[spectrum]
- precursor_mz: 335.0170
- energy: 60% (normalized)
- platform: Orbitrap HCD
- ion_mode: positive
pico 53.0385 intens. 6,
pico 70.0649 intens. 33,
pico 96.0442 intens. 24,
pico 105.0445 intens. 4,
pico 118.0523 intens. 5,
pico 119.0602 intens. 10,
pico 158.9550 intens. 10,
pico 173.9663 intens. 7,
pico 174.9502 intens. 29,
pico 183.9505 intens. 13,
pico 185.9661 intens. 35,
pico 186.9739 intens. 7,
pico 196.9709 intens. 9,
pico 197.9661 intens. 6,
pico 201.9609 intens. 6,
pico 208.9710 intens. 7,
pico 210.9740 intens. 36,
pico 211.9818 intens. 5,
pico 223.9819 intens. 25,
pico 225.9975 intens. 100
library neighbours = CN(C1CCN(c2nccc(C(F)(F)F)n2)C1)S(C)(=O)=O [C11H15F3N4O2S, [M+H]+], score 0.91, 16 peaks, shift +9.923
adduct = [M+H]+
formula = C10H15BrN4O2S
diagnostic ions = 70.0649 = pyrrolinium (proline/pyrrolidine immonium)
smiles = CN(C1CCN(c2ncc(Br)cn2)C1)S(C)(=O)=O
